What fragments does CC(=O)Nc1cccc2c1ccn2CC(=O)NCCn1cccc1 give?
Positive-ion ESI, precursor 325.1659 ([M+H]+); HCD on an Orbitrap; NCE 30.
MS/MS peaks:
123.092 ... 5
145.076 ... 31
187.086 ... 100
215.081 ... 5
216.113 ... 9
258.123 ... 15
265.145 ... 6
283.155 ... 62
